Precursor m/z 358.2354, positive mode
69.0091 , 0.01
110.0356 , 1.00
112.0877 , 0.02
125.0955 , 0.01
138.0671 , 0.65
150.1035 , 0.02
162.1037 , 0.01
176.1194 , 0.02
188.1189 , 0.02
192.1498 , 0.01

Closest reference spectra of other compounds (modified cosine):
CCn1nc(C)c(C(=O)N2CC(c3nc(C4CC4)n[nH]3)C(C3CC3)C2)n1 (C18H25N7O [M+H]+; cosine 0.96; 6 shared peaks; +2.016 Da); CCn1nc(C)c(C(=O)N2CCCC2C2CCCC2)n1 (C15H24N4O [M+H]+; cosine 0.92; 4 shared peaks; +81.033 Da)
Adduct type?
[M+H]+
Neutral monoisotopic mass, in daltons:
357.2277
Which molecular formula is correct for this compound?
C18H27N7O
What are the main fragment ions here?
138.0671 C6H8N3O+, 110.0356 C4H4N3O+
Which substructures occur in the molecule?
amide; pyrrolidine
Predicted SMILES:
n1c(C(C)C)n[nH]c1C1CN(C(=O)c2nn(CC)nc2C)CC1C1CC1
Which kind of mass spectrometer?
Bruker timsTOF Pro 2
Energy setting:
60 eV
Collision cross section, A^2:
189.8
